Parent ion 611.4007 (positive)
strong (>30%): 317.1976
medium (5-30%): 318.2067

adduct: [2M+Na]+
formula: C15H26N4O2
instrument: Bruker timsTOF Pro 2
collision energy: 20 eV
ccs: 269.6
